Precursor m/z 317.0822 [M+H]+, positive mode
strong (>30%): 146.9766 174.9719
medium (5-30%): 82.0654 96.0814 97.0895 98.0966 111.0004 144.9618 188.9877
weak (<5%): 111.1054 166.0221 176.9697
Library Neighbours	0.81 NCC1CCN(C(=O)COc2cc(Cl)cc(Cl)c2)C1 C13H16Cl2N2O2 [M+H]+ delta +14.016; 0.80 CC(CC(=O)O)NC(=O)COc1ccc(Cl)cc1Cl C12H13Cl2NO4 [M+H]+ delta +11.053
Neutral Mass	316.0745
Candidate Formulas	C11H21ClO6S (+0.6 ppm), C14H18Cl2N2O2 (+1.2 ppm), C14H14F2O6 (-2.9 ppm), C17H16O4S (-6.3 ppm), C15H21ClOS2 (+8.5 ppm); 76 CHNOPSFCl formulas within 10 ppm
Formula	C14H18Cl2N2O2
Name	1-(4-amino-2-methylpiperidin-1-yl)-2-(2,5-dichlorophenoxy)ethan-1-one
Smiles	CC1CC(N)CCN1C(=O)COc1cc(Cl)ccc1Cl
Instrument	Bruker timsTOF Pro 2
Collision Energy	40 eV
Ccs	172.5
